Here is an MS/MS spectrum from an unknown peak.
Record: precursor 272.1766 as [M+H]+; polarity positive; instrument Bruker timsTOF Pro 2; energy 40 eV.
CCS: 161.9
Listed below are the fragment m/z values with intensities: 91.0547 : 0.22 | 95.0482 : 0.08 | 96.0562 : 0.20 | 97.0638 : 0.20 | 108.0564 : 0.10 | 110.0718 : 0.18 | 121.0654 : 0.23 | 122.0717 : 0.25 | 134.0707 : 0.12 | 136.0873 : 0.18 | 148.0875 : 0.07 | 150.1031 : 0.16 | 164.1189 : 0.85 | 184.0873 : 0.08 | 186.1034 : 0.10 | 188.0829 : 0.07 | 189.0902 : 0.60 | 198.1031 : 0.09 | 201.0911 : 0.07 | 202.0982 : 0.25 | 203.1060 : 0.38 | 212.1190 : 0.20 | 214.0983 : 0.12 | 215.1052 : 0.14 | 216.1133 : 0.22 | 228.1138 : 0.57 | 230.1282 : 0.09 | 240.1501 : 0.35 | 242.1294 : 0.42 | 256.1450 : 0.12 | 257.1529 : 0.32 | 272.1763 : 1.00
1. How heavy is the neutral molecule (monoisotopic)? 271.1685
2. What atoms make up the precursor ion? C16H22N3O+
3. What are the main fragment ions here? 242.1294 C14H16N3O+; 228.1138 C13H14N3O+; 203.1060 C11H13N3O+; 189.0902 C10H11N3O+; 164.1189 C9H14N3+
4. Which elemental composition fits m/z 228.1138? C13H14N3O+
5. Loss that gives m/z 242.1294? C2H6
6. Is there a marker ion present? 91.0547 = benzyl/tropylium
7. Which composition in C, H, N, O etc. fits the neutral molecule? C16H21N3O
8. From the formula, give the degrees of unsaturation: 8
9. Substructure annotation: methoxy; benzene ring
10. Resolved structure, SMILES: COc1ccccc1Cc1nnc2n1CCCCCC2
11. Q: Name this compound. 3-[(2-methoxyphenyl)methyl]-5H,6H,7H,8H,9H,10H-[1,2,4]triazolo[4,3-a]azocine
